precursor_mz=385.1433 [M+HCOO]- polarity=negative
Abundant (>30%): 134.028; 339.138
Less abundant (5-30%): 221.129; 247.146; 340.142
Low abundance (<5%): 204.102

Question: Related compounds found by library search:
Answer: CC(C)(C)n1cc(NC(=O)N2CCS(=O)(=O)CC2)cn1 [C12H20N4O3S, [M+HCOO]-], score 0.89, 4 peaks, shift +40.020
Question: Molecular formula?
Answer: C16H24N2O4S
Question: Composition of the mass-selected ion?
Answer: C17H25N2O6S-
Question: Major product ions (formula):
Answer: 339.138 C16H23N2O4S-; 247.146 C14H19N2O2-; 134.028 C4H8NO2S-
Question: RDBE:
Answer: 6
Question: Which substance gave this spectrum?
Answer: 1,1-dioxo-N-({3-[(propan-2-yloxy)methyl]phenyl}methyl)-1lambda6-thiomorpholine-4-carboxamide
Question: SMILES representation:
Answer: CC(C)OCc1cccc(CNC(=O)N2CCS(=O)(=O)CC2)c1
Question: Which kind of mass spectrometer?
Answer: Bruker timsTOF Pro 2
Question: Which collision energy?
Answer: 20 eV
Question: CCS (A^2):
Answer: 266.6
